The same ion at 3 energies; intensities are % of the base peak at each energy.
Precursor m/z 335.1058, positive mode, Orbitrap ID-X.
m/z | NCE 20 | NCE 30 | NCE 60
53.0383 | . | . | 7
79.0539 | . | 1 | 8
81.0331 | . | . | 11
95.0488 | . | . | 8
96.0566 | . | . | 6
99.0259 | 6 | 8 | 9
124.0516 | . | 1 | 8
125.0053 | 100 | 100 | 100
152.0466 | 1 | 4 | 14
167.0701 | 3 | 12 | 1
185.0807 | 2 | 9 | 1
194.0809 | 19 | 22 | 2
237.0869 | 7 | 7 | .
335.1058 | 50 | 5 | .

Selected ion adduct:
[M+H]+
Can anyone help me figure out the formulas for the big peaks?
194.0809 C10H12NO3+; 167.0701 C9H11O3+; 152.0466 C8H8O3+; 125.0053 C6H5OS+
Formula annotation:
C16H18N2O4S
Top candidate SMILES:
COc1cc(C=NNC(=O)c2sccc2C)cc(OC)c1OC
Name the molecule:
3-methyl-N'-(3,4,5-trimethoxybenzylidene)-2-thiophenecarbohydrazide
